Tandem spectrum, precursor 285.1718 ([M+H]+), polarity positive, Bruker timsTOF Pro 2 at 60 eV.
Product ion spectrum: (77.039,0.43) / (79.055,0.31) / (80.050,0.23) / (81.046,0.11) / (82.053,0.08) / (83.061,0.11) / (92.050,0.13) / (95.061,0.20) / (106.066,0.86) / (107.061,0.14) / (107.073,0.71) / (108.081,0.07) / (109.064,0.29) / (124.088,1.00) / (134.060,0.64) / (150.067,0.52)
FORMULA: C16H20N4O
SMILES: C(C(=O)Nc1cc(C2CCC2)nn1C)c1ccc(C)nc1
NAME: N-(3-cyclobutyl-1-methyl-1H-pyrazol-5-yl)-2-(6-methylpyridin-3-yl)acetamide
